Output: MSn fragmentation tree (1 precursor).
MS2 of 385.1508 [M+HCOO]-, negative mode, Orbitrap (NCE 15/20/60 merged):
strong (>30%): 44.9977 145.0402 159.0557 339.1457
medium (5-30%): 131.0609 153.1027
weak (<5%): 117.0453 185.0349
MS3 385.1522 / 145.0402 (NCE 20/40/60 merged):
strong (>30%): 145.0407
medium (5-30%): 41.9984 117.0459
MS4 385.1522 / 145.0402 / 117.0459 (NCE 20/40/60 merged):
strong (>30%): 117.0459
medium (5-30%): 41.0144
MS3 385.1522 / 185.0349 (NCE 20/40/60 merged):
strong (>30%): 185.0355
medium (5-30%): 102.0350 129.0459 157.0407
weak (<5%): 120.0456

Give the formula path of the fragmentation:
C19H21N4O5-, minus C11H16N2O4 gives C8H5N2O-, minus CO gives C7H5N2-
C19H21N4O5-, minus C9H16N2O3 gives C10H5N2O2-
formula	C18H20N4O3
smiles	O=C(NC1CC1)C1CCCN1C(=O)Cn1c(=O)cnc2ccccc21
